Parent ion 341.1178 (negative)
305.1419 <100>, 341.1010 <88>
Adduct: [M+Cl]-
Formula: C18H18N4O
Fragments: 305.1419 C18H17N4O-
Smiles: Cc1cc(C)c(NC(=O)c2ccc(-n3cccn3)nc2)c(C)c1
Instrument: Orbitrap ID-X
Collision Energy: NCE 20%
